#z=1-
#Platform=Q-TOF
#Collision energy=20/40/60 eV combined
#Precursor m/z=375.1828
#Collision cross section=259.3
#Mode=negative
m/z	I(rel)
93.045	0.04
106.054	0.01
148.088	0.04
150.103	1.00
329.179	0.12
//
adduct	[M+HCOO]-
neutral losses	CH2O2 (formic acid from the adduct) to 329.179
formula	C18H23FN4O
name	N-[(1R)-1-(3-fluoro-4-methylphenyl)ethyl]-4-(1H-imidazol-4-yl)piperidine-1-carboxamide
smiles	Cc1ccc(C(C)NC(=O)N2CCC(c3c[nH]cn3)CC2)cc1F
